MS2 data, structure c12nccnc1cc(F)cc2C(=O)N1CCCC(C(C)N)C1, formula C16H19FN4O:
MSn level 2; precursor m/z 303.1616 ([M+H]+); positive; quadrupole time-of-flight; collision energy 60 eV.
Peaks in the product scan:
             m/z    Abundance (%)            label
--------------------------------------------------
         147.036              100         C8H4FN2+
         120.025               41
         175.034               24
         100.019                8
         127.029                5          C8H3N2+
         165.047                2
CCS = 168.4
